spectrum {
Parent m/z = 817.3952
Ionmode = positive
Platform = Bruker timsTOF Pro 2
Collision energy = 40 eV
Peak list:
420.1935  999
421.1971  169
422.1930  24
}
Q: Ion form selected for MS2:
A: [2M+Na]+
Q: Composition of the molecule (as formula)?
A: C19H31N3O4S
